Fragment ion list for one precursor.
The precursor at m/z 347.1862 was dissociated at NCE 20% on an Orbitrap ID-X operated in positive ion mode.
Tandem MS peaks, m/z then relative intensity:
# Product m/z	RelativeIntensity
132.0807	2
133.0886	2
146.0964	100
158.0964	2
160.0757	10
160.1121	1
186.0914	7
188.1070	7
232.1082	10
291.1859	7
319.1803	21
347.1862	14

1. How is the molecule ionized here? [M+H]+
2. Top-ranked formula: C21H22N4O
3. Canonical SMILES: C(=O)(c1nnn(-c2ccc(CC)cc2)c1C)N1CCCc2ccccc21
